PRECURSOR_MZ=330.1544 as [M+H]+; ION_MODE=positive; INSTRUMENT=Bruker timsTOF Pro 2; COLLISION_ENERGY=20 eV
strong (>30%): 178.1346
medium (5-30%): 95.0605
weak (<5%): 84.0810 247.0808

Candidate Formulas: C15H23NO7 (-1.0 ppm), C10H20N9O2P (-1.9 ppm), C14H18F3N5O (+2.4 ppm); 39 CHNOPSFCl formulas within 10 ppm
Formula: C14H18F3N5O
Fragments: 95.0605 C5H7N2+
Smiles: Cn1nccc1CN1CCCCC1c1nnc(CC(F)(F)F)o1
